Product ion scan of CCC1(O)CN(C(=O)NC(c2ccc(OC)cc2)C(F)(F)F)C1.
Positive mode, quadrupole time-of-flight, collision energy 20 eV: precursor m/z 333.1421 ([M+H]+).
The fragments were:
abundant: m/z 128.0716 [C6H10NO2+], 189.0527 [C9H8F3O+], 333.1423 [C15H20F3N2O3+]
less abundant: m/z 84.0818 [C5H10N+], 225.0856 [C8H12F3N2O2+], 301.1158 [C14H16F3N2O2+]
low abundance: m/z 102.0925 [C5H12NO+]
